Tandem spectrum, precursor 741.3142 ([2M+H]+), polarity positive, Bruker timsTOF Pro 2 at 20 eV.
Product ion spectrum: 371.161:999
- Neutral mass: 370.1529
- Molecular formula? C20H22N2O5
- Product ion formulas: 371.161 C20H23N2O5+
